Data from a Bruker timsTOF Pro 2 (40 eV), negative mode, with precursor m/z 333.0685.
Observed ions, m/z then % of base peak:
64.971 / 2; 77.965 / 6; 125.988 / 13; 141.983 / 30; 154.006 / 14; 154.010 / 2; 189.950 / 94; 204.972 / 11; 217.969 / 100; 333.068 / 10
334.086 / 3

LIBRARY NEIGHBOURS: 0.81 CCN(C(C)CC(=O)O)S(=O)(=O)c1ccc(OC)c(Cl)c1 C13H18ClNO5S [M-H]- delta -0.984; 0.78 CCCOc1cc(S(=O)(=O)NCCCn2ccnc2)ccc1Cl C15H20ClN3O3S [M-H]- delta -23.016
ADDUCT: [M-H]-
FORMULA: C13H19ClN2O4S
SMILES: COc1cc(S(=O)(=O)NCCN2CCOCC2)ccc1Cl
